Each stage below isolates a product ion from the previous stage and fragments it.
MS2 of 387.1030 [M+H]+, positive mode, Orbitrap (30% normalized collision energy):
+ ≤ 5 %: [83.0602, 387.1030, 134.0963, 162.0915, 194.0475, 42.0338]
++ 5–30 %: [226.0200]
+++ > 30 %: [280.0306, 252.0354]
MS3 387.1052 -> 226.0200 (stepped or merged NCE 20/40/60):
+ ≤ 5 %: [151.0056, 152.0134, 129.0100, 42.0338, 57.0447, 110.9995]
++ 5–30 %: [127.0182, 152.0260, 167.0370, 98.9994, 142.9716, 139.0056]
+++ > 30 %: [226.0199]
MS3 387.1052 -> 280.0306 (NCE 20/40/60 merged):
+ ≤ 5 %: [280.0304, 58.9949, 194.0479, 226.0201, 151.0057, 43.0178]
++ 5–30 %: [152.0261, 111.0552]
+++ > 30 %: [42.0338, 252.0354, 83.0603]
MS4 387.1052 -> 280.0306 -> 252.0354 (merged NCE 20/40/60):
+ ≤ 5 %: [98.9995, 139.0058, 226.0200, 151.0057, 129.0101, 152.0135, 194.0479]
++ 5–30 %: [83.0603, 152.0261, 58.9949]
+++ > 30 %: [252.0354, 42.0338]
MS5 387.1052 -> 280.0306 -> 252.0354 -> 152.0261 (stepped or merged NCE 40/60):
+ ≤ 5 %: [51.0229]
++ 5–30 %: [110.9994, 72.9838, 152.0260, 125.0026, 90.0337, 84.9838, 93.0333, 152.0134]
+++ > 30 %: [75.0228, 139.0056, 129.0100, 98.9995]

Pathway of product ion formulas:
C19H20ClN4OS+ -(C10H11NO)-> C9H9ClN3S+
C19H20ClN4OS+ -(C7H9N)-> C12H11ClN3OS+ -(CO)-> C11H11ClN3S+
1. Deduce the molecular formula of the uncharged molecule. C19H19ClN4OS
2. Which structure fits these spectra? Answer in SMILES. C(C)(Sc1nnc(C)n1-c1cccc(Cl)c1)C(=O)Nc1ccc(C)cc1
